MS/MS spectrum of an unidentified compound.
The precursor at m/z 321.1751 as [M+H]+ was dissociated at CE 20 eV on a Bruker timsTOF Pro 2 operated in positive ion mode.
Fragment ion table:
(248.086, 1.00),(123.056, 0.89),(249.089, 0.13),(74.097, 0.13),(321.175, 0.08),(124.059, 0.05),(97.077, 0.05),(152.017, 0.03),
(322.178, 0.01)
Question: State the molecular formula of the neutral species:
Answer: C16H24N4OS
Question: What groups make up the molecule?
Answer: amide; tertiary amine; thiophene; pyrazole
Question: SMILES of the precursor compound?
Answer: CCN(CC)C(CNC(=O)c1c(C)cnn1C)c1ccsc1
